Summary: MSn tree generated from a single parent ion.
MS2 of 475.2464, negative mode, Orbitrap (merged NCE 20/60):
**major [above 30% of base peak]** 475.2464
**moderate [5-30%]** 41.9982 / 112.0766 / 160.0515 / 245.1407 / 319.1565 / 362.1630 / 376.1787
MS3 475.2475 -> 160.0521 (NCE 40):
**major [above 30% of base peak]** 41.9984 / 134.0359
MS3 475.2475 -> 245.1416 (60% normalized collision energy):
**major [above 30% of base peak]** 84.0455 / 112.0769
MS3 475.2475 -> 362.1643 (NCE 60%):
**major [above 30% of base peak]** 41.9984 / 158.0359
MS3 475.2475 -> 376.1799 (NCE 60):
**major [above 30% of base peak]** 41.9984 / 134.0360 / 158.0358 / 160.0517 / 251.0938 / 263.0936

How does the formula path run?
C26H31N6O3- -(C18H25N3O2)-> C8H6N3O-
C26H31N6O3- -(C13H14N2O2)-> C13H17N4O-
Precursor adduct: [M-H]-
Q: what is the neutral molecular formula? C26H32N6O3
Please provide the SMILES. N(C(=O)c1ccc(N2CCCC(C(N)=O)C2)cc1)c1ccc(N2CCN(C(=O)C3CC3)CC2)nc1
